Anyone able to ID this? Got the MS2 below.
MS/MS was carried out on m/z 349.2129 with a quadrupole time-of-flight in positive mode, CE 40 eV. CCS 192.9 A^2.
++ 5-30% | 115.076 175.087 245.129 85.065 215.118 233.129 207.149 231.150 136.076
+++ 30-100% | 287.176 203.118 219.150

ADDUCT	[M+H]+
NEUTRAL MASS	348.2049
PRECURSOR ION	C19H29N2O4+
FRAGMENTS	287.176 C17H23N2O2+, 245.129 C14H17N2O2+, 219.150 C13H19N2O+, 215.118 C13H15N2O+, 203.118 C12H15N2O+, 175.087 C10H11N2O+, 115.076 C6H11O2+, 85.065 C5H9O+
FORMULA	C19H28N2O4
RDBE	7
GROUPS	amide, methoxy, benzene ring
SMILES	COC1(C(=O)Nc2cc(NC(=O)C(C)(C)C)ccc2C)CCOCC1
